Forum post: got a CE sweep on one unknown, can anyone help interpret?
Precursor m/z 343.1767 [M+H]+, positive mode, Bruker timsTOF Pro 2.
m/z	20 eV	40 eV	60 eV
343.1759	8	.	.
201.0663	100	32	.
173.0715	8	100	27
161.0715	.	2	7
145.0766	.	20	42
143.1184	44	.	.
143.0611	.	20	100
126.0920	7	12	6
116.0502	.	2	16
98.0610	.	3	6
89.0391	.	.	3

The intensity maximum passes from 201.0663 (C11H9N2O2+) at low energy to 143.0611 (C9H7N2+) at high energy.
fragments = 201.0663 C11H9N2O2+, 173.0715 C10H9N2O+, 145.0766 C9H9N2+, 143.1184 C7H15N2O+, 143.0611 C9H7N2+, 126.0920 C7H12NO+, 116.0502 C8H6N+
formula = C18H22N4O3
smiles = N#Cc1c2c(cn(CC(=O)NCCCN3CCCC3=O)c1=O)CCC2
